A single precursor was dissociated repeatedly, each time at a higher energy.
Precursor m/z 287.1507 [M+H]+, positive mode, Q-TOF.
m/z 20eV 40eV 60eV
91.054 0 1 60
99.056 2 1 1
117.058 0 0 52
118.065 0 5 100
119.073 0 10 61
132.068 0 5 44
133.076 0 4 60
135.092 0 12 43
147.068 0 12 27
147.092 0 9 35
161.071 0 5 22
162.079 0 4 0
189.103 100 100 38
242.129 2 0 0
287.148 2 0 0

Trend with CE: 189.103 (C11H13N2O+) dominant early, 118.065 (C8H8N+) dominant late.
1. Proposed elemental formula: C15H18N4O2
2. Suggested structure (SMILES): CCc1noc(C(C)Nc2ccc3c(c2)NC(=O)CC3)n1
3. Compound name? 7-{[1-(3-ethyl-1,2,4-oxadiazol-5-yl)ethyl]amino}-1,2,3,4-tetrahydroquinolin-2-one
